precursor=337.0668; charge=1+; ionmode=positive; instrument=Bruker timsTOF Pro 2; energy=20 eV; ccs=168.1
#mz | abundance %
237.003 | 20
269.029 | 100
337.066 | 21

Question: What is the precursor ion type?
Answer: [M+H]+
Question: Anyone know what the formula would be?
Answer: C14H17BrN4O
Question: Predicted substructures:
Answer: methoxy; tertiary amine; pyridine; pyrrolidine; imidazole; aryl bromide
Question: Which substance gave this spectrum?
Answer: 5-bromo-2-{[(4R)-2-(1H-imidazol-2-yl)-4-methoxypyrrolidin-1-yl]methyl}pyridine
Question: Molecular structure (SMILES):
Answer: COC1CC(c2ncc[nH]2)N(Cc2ccc(Br)cn2)C1
